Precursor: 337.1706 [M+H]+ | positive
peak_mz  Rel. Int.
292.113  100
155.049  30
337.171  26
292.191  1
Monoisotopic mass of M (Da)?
336.1638
Molecular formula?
C21H21FN2O
SMILES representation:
CN(C)C(CNC(=O)c1ccc2ccccc2c1)c1ccc(F)cc1
Instrument:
Orbitrap ID-X
Collision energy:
NCE 15
